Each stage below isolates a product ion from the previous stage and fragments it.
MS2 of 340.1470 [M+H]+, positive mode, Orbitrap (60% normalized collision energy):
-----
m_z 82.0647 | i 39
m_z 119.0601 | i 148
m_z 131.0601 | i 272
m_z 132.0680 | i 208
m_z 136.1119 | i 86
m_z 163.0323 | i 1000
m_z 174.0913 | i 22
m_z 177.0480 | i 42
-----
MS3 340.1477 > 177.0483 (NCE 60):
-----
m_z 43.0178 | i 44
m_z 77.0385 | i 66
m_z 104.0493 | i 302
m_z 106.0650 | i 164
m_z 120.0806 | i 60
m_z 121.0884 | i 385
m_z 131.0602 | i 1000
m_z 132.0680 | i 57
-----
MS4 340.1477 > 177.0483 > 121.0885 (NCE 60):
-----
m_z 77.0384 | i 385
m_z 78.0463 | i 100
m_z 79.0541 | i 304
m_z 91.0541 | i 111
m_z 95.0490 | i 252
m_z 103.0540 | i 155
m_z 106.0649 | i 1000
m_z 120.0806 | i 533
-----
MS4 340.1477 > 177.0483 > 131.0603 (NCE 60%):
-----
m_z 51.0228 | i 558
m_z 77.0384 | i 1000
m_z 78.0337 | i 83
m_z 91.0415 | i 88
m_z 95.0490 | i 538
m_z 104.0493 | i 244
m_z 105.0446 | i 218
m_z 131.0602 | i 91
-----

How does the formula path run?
C19H22N3OS+ -(C10H13NO)-> C9H9N2S+ -(CH2S)-> C8H7N2+
{"formula": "C19H21N3OS", "smiles": "Cc1cc(C)c(NC(=O)CSCc2nc3ccccc3[nH]2)c(C)c1"}
